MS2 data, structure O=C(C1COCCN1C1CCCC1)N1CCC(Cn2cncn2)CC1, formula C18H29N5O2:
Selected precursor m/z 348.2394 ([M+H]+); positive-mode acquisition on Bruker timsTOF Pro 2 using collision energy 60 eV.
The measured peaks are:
SHORT: m/z 98.097
MEDIUM: m/z 69.071
TALL: m/z 86.061	154.123
CCS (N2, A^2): 181.2
